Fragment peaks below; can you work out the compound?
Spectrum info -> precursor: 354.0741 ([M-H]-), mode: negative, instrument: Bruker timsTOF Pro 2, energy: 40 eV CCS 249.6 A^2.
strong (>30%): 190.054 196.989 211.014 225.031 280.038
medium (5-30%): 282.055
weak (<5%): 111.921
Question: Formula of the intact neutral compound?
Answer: C16H18ClNO6
Question: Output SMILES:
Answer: O=C(O)CN(C(=O)c1cc(Cl)c2c(c1)OCCO2)C1CCOCC1
Question: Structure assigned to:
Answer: 2-[1-(8-chloro-2,3-dihydro-1,4-benzodioxin-6-yl)-N-(oxan-4-yl)formamido]acetic acid
